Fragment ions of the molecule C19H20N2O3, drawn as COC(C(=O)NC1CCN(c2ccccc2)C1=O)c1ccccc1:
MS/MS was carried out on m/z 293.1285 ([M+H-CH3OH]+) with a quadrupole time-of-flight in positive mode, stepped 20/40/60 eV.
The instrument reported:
# m/z	Rel. Int.
77.0384	200
79.0543	108
91.0544	86
104.0498	88
105.0702	141
106.0654	938
117.0574	80
120.0812	28
130.0653	37
132.0444	35
132.0811	346
158.0602	60
160.0763	161
175.0874	74
265.1343	999
293.1290	257
CCS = 167.6
